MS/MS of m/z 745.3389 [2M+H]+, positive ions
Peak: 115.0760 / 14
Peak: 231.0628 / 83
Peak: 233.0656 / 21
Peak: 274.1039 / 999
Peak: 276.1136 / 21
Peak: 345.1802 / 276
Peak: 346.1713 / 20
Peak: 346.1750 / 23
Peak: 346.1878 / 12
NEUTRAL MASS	372.1649
FORMULA	C21H22F2N2O2
FRAGMENTS	274.1039 C16H14F2NO+
GROUPS	amide, lactam, benzene ring, piperazine, aryl fluoride
SMILES	Cc1cc(F)ccc1-c1ccc(C(=O)N2CCNC(=O)C2C(C)C)cc1F
INSTRUMENT	Bruker timsTOF Pro 2
COLLISION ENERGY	60 eV
CCS	272.0
